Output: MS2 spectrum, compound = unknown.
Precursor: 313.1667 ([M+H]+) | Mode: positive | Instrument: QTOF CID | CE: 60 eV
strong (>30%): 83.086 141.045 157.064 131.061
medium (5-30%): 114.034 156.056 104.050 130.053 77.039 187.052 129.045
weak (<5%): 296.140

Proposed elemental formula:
C17H20N4O2
Putative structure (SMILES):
C(N)(=O)c1ccn(-c2ccc(NC(=O)C3(C)CCCC3)cc2)n1
